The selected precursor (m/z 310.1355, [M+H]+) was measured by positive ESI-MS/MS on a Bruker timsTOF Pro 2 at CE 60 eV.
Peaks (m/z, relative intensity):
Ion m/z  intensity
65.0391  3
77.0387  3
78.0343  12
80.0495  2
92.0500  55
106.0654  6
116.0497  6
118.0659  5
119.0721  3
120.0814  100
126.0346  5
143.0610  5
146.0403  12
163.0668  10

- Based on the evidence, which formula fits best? C18H16FN3O
- Structure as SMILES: O=C(CCCc1ccccn1)Nc1cnc2c(F)cccc2c1
